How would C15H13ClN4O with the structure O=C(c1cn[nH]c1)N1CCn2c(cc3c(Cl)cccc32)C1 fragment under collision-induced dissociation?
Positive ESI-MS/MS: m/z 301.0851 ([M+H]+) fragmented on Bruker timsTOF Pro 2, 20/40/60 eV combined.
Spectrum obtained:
95.0239 999 C4H3N2O+
136.0405 431
209.0712 94
207.0658 87 C12H7N4+
301.0856 85 C15H14ClN4O+
195.0538 82
177.0304 75
221.0375 71
207.0686 66 C11H12ClN2+
